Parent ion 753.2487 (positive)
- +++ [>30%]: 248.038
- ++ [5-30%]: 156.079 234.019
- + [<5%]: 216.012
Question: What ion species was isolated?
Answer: [2M+H]+
Question: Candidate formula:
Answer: C17H20N4O4S
Question: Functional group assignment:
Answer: amide, methoxy, urea, benzene ring, pyrrolidine, thiazole
Question: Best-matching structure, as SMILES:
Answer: COc1cc(C(=O)N2CCC(NC(N)=O)C2)ccc1OCc1cscn1
Question: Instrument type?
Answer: Bruker timsTOF Pro 2
Question: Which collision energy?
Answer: 60 eV
Question: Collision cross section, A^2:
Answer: 256.9
